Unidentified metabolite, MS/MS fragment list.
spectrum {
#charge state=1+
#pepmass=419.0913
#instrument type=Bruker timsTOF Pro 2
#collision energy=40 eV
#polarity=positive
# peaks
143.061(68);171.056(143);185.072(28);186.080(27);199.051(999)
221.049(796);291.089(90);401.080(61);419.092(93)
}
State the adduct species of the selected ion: [M+H]+
What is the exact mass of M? 418.0833
Deduce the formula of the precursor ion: C22H16ClN4O3+
Assignment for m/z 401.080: C22H14ClN4O2+
What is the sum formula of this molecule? C22H15ClN4O3
Number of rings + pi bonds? 17
Predicted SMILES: O=C(Nc1ccc(Oc2ccc(Cl)cc2)nc1)c1ccc(-c2ccncc2)[nH]c1=O
